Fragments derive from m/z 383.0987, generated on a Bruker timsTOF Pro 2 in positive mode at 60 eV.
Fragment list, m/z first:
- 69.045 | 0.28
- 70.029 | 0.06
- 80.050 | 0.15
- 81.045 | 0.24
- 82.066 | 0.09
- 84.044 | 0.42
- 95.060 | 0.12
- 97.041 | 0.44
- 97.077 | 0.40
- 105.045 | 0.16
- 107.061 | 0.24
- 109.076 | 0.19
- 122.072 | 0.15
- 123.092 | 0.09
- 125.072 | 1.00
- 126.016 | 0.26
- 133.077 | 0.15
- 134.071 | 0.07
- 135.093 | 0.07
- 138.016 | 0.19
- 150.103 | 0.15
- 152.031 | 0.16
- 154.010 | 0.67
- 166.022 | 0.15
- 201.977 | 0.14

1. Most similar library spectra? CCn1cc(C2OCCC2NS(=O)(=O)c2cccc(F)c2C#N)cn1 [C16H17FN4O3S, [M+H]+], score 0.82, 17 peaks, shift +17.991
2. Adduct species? [M+H]+
3. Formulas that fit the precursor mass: C16H16F2N4O3S (+0.8 ppm), C26H16ClF (-2.7 ppm), C22H17F2O2P (-5.2 ppm), C13H18Cl2F2N6O (+7.1 ppm), C19H18F3O3P (-8.2 ppm); 174 CHNOPSFCl formulas within 10 ppm
4. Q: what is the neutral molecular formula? C16H16F2N4O3S
5. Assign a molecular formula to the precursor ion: C16H17F2N4O3S+
6. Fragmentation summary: 138.016 C7H2F2N+; 109.076 C6H9N2+; 97.077 C5H9N2+; 84.044 C4H6NO+; 69.045 C3H5N2+
7. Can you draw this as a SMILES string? CCn1cc(C2OCCC2NS(=O)(=O)c2c(F)cc(C#N)cc2F)cn1
8. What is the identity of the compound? 4-cyano-N-[(2R,3S)-2-(1-ethyl-1H-pyrazol-4-yl)oxolan-3-yl]-2,6-difluorobenzene-1-sulfonamide
